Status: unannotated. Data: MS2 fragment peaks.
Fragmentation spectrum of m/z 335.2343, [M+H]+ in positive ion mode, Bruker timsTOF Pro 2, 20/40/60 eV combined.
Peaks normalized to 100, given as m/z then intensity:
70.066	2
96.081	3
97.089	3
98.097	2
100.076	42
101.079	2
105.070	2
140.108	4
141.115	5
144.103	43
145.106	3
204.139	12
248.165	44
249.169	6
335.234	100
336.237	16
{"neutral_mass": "334.2256", "precursor_ion": "C19H31N2O3+", "fragments": "248.165 C15H22NO2+, 204.139 C13H18NO+, 144.103 C7H14NO2+, 141.115 C8H15NO+, 100.076 C5H10NO+", "neutral_losses": "C4H9NO (morpholine) to 248.165", "diagnostic_ions": "100.076 = methylene-morpholinium", "formula": "C19H30N2O3", "rdbe": "6", "groups": "alcohol, tertiary amine, benzene ring, piperidine, morpholine", "name": "1-[4-(4-methylphenoxy)piperidin-1-yl]-3-(morpholin-4-yl)propan-2-ol", "smiles": "Cc1ccc(OC2CCN(CC(O)CN3CCOCC3)CC2)cc1"}
